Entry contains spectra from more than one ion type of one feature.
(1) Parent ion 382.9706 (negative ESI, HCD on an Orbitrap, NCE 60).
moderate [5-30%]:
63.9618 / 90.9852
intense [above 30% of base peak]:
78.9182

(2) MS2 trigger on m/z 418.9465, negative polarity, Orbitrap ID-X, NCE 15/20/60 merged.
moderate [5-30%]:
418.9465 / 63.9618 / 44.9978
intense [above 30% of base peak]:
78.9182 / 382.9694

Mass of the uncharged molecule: 383.9779 from 382.9706 as [M-H]-; 383.9771 from 418.9465 as [M+Cl]-.
formula: C14H13BrN2O4S
fragments: from the [M+Cl]- precursor, 382.9694 C14H12BrN2O4S-, 78.9182 Br-, 63.9618 O2S-
smiles: O=C(Nc1cccc(N2CCCS2(=O)=O)c1)c1ccc(Br)o1
